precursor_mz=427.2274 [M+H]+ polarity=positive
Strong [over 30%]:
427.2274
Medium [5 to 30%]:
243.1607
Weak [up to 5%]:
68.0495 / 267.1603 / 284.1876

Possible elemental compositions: C22H30N6OS (-0.1 ppm), C14H32ClFN10S (-0.8 ppm), C17H25F3N10 (-3.4 ppm); 56 CHNOPSFCl formulas within 5 ppm. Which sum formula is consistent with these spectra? C22H30N6OS. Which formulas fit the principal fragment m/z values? 243.1607 C14H19N4+; 68.0495 C4H6N+. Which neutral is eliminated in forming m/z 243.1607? C8H12N2OS. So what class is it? Organic acids and derivatives > Carboxylic acids and derivatives > Amino acids, peptides, and analogues. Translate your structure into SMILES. C1(C(=O)N2CCSC2)CC(N2CCN(c3cc(C)nn3-c3ccccc3)CC2)CN1. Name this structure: Teneligliptin. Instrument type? Orbitrap ID-X. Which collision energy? NCE 20%.
